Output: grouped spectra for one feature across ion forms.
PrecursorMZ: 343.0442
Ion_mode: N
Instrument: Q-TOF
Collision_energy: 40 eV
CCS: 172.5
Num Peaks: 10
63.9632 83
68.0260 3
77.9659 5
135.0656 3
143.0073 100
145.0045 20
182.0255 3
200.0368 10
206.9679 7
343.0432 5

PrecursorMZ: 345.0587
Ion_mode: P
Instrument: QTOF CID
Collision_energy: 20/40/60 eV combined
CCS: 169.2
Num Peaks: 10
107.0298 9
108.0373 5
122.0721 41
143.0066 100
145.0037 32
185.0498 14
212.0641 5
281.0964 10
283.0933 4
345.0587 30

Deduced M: 344.0515 from 343.0442 as [M-H]-, 344.0514 from 345.0587 as [M+H]+.
FORMULA	C13H14ClFN4O2S
FRAGMENTS	from the [M-H]- precursor, 143.0073 C7H5ClF-, 77.9659 NO2S-, 63.9632 O2S-
SMILES	O=S(=O)(Cc1ccc(F)c(Cl)c1)NC1CCCn2ncnc21
